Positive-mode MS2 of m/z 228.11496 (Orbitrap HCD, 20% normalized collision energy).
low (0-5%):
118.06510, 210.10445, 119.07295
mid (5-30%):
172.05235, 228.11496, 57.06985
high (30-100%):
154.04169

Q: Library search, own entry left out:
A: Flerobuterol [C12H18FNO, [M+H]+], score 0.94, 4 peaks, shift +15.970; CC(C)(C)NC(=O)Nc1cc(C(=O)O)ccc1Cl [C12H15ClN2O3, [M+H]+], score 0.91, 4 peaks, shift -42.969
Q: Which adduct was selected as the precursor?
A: [M+H]+
Q: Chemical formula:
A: C12H18ClNO
Q: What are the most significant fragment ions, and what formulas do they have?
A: 172.05235 C8H11ClNO+; 154.04169 C8H9ClN+; 57.06985 C4H9+
Q: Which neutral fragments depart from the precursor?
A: C4H8 (butene) to 172.05235
Q: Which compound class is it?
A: Benzene and substituted derivatives / Halobenzenes
Q: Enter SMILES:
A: CC(C)(C)NCC(O)c1ccccc1Cl
